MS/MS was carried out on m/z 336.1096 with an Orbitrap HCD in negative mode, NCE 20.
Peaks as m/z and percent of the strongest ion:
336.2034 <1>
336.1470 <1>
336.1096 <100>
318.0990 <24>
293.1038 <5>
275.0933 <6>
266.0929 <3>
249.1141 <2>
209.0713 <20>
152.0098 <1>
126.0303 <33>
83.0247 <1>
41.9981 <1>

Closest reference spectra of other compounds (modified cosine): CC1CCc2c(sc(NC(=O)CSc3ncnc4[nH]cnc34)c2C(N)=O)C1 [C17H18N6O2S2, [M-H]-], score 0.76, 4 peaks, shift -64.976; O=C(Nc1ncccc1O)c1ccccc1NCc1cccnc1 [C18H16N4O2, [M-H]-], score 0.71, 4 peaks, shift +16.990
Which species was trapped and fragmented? [M-H]-
What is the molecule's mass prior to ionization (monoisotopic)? 337.1175
Formula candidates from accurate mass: C14H19ClF3N3O (0.0 ppm), C13H19F3N3O2P (+0.5 ppm), C9H16F5N5O3 (-1.3 ppm), C17H15N5O3 (-1.8 ppm), C12H15F4N5O2 (+2.0 ppm); 30 CHNOPSFCl formulas within 5 ppm
Identify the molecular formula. C17H15N5O3
Unsaturation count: 13
Compound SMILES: Nc1c(C(=O)Nc2ccccc2Nc2ccccc2)[nH]c(=O)[nH]c1=O
